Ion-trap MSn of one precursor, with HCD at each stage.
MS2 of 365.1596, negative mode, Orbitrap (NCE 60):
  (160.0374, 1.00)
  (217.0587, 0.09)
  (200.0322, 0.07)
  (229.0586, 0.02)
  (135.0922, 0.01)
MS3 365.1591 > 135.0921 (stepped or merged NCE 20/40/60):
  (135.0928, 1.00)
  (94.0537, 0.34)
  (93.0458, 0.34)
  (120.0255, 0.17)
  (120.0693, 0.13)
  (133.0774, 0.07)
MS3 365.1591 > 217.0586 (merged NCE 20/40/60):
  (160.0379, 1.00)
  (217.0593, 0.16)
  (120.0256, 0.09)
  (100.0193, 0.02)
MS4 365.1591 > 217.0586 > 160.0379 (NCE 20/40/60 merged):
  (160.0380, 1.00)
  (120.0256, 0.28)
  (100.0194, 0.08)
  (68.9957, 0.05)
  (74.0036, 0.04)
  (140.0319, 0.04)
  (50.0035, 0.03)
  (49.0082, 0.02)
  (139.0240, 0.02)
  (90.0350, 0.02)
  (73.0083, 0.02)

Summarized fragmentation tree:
C18H20F3N4O- -(C10H9F3N2O)-> C8H11N2-
Ion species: [M-H]-. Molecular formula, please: C18H21F3N4O. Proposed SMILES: Cn1nccc1C1CCCN(CC(=O)Nc2cccc(C(F)(F)F)c2)C1.
